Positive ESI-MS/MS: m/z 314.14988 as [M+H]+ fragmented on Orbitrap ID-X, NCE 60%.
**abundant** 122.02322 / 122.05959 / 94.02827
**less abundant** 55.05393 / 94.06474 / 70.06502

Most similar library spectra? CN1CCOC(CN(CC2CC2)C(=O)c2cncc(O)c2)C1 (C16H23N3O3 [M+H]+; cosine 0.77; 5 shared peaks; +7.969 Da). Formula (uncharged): C17H19N3O3. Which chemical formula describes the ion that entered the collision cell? C17H20N3O3+. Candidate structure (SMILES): O=C(NCC(O)c1ccccn1)c1ccnc(OCC2CC2)c1.
